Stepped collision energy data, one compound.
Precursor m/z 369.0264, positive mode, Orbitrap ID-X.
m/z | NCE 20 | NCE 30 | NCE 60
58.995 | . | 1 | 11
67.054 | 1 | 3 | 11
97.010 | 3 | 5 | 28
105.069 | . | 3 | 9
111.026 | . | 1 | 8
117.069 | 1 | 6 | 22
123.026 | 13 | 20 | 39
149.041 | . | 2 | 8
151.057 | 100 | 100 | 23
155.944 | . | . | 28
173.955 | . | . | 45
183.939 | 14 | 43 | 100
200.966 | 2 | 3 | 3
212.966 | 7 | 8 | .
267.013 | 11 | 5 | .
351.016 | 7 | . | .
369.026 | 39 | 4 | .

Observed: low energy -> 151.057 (C9H11S+) base peak; high energy -> 183.939 (C6H3BrNO+) base peak.
1. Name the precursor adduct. [M+H]+
2. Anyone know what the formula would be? C15H17BrN2O2S
3. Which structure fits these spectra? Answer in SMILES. O=C(NCCC(CCO)c1cccs1)c1cncc(Br)c1
